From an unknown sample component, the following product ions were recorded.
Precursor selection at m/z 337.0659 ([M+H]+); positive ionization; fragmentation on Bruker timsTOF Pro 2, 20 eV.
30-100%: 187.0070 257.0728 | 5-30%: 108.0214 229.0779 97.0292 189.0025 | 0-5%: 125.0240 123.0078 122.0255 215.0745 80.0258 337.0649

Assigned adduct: [M+H]+. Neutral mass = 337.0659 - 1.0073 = 336.0586 Da.
114 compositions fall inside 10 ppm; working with C15H13FN2O4S (+1.8 ppm; RDBE 10).
Proposed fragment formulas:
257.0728 C14H10FN2O2+, loss of CH4O2S
229.0779 C13H10FN2O+, loss of C2H4O3S
Substructure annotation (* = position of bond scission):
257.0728 *Cc1ccc(-c2nc(-c3ccc(F)c(C)c3)no2)o1
The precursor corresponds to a C15H13FN2O4S species with structure Cc1cc(-c2noc(-c3ccc(CS(C)(=O)=O)o3)n2)ccc1F.
